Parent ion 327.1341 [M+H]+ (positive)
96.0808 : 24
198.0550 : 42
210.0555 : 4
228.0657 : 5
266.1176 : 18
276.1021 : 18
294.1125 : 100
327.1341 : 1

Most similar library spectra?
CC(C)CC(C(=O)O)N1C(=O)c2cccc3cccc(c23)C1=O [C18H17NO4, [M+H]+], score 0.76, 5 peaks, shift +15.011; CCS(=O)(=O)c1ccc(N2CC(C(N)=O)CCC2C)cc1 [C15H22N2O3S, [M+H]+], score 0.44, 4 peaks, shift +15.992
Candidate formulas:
C18H18N2O4 (+0.5 ppm), C18H24ClFS (-0.9 ppm), C12H24Cl2N4O2 (-2.5 ppm), C12H19N6O3P (+3.7 ppm), C15H25ClF2OS (-4.4 ppm); 25 CHNOPSFCl formulas within 5 ppm
Assigned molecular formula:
C18H18N2O4
Which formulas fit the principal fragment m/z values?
294.1125 C18H16NO3+; 198.0550 C12H8NO2+; 96.0808 C6H10N+
State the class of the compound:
Organoheterocyclic compounds > Isoquinolines and derivatives > Isoquinolones and derivatives
Translate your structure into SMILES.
O=C(CCCCCN1C(=O)c2cccc3cccc(c23)C1=O)NO
Identify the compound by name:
scriptaid
Instrument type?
Orbitrap ID-X
CE:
20% (normalized)
